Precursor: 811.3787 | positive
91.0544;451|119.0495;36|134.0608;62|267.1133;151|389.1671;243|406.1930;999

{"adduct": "[2M+H]+", "formula": "C24H24FN3O2", "diagnostic_ions": "91.0544 = benzyl/tropylium", "groups": "amide; urea; benzene ring; aryl fluoride", "smiles": "NC(=O)c1cccc(CN(Cc2ccccc2)C(=O)NCCc2ccc(F)cc2)c1", "name": "3-{[benzyl({[2-(4-fluorophenyl)ethyl]carbamoyl})amino]methyl}benzamide", "instrument": "Bruker timsTOF Pro 2", "collision_energy": "20/40/60 eV combined", "ccs": "276.0"}
